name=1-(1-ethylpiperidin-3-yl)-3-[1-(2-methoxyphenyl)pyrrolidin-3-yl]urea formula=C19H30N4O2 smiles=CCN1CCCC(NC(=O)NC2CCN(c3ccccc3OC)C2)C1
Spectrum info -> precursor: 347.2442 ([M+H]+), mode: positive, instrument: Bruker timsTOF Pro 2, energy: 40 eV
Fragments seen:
[84.082,103][C5H10N+]  [112.113,786][C7H14N+]  [155.119,1000][C8H15N2O+]  [161.084,87]  [174.092,58][C11H12NO+]  [176.108,492][C11H14NO+]  [191.082,89][C10H11N2O2+]  [219.114,747][C12H15N2O2+]
Collision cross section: 189.5
